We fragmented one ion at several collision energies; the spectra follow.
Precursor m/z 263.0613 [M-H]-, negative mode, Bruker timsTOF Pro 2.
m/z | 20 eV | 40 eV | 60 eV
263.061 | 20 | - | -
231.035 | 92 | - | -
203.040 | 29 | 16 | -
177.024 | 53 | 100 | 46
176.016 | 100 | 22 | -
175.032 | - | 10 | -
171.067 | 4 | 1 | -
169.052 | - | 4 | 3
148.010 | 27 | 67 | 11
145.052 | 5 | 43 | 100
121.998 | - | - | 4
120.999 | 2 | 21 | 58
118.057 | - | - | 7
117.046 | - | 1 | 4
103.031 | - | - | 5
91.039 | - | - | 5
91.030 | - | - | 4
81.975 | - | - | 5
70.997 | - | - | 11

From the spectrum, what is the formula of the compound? C11H12N4O2S. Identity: methyl 2-{[5-(pyridin-3-yl)-1H-1,2,4-triazol-3-yl]sulfanyl}propanoate. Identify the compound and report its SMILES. COC(=O)C(C)Sc1n[nH]c(-c2cccnc2)n1.
